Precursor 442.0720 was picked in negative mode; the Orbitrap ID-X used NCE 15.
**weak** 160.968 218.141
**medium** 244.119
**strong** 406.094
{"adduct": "[M+Cl]-", "formula": "C17H19Cl2N7O", "fragments": "406.094 C17H18Cl2N7O-, 244.119 C12H14N5O-", "neutral_losses": "ClH (hydrogen chloride) to 406.094", "class": "Organoheterocyclic compounds / Pyrazolopyridines", "smiles": "Cc1nn(C)c2nc(NNC(=O)Nc3cc(Cl)nc(Cl)c3)cc(C(C)C)c12"}
